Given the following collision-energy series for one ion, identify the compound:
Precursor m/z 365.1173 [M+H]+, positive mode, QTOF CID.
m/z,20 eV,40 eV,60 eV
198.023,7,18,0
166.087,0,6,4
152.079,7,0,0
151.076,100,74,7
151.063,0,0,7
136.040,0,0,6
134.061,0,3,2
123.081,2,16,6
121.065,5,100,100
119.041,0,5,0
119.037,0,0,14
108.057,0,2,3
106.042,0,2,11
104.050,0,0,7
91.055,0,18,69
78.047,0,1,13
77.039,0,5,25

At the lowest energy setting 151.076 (C9H11O2+) is the base peak; at the highest, 121.065 (C8H9O+) is.
What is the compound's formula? C17H20N2O5S
Title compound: N-[(2,5-dimethoxyphenyl)methyl]-2-methanesulfonamidobenzamide
Putative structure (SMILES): COc1ccc(OC)c(CNC(=O)c2ccccc2NS(C)(=O)=O)c1
